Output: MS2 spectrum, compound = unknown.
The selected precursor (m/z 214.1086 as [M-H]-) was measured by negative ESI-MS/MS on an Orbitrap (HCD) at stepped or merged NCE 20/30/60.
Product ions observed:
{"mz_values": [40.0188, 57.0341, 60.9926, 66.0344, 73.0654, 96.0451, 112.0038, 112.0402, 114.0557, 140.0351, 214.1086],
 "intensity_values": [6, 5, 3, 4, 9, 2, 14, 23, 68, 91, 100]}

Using [M-H]-, the arithmetic 214.1086 + 1.0073 gives 215.1159 Da for M.
The 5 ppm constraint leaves C10H17NO4 alone (+0.6 ppm, RDBE 3).
Product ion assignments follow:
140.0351 C6H6NO3-, loss of C4H10O
114.0557 C5H8NO2-, loss of a Boc group, as isobutene + CO2 (C5H8O2)
112.0402 C5H6NO2-, loss of C5H10O2
112.0038 C4H2NO3-, loss of C6H14O
73.0654 C4H9O-, loss of C6H7NO3
66.0344 C4H4N-, loss of C6H12O4
57.0341 C3H5O-, loss of C7H11NO3
40.0188 C2H2N-, loss of C8H14O4
Fragment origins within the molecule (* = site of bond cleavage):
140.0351 *C(=O)N1CCCC1C(=O)O
114.0557 *N1CCCC1C(=O)O
112.0402 *N1CCCC1C(=O)O
73.0654 *OC(C)(C)C
Identification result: N-Boc-D-proline (C10H17NO4) with SMILES CC(C)(C)OC(=O)N1CCCC1C(=O)O.
Which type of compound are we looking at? Carboxylic acids and derivatives / Amino acids, peptides, and analogues
